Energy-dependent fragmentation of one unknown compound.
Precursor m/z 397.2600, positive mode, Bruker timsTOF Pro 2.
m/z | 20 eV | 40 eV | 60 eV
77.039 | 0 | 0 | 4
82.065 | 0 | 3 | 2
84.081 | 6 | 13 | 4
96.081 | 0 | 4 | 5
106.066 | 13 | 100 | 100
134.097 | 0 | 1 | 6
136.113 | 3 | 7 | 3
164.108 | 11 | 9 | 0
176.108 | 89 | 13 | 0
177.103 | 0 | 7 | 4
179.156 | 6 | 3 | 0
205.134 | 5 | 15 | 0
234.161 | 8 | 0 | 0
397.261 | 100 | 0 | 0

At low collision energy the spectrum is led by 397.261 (C23H33N4O2+); at high energy, 106.066 (C7H8N+) takes over.
{"adduct": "[M+H]+", "fragments": "205.134 C12H17N2O+, 176.108 C11H14NO+, 164.108 C10H14NO+, 106.066 C7H8N+, 84.081 C5H10N+", "formula": "C23H32N4O2", "smiles": "C(NC(=O)N1CCC(n2c(C)ccc2C)CC1)c1ccc(NC(=O)C(C)C)cc1"}
